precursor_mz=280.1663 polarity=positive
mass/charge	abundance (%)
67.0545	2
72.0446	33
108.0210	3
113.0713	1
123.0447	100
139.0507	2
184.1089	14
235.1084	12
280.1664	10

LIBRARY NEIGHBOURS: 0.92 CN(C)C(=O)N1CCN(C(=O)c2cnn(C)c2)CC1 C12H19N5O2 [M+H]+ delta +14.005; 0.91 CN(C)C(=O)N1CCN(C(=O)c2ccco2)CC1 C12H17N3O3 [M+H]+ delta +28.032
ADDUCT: [M+H]+
FORMULA: C14H21N3O3
SMILES: CCc1ccc(C(=O)N2CCN(C(=O)N(C)C)CC2)o1
INSTRUMENT: Bruker timsTOF Pro 2
COLLISION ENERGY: stepped 20/40/60 eV
CCS: 161.2
